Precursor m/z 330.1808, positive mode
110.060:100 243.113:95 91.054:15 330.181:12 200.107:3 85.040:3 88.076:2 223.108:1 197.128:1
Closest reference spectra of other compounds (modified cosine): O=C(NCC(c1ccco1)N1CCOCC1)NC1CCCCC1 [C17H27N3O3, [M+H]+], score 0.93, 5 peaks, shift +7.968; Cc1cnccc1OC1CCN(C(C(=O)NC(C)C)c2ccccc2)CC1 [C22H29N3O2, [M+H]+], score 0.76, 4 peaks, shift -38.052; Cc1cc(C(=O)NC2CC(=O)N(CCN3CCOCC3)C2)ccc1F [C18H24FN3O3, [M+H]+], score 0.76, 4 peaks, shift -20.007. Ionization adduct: [M+H]+. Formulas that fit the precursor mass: C18H23N3O3 (-1.3 ppm), C11H23N9OS (-3.4 ppm), C11H29ClN5O2P (-3.7 ppm), C18H26ClF2N (+4.1 ppm), C15H24FN3O4 (-4.7 ppm); 18 CHNOPSFCl formulas within 5 ppm. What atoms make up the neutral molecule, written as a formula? C18H23N3O3. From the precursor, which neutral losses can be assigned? C4H9NO (morpholine) to 243.113. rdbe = 9. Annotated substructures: tertiary amine, urea, benzene ring, morpholine, furan. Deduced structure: O=C(NCc1ccccc1)NCC(c1ccco1)N1CCOCC1. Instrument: Orbitrap ID-X. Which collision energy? NCE 20.
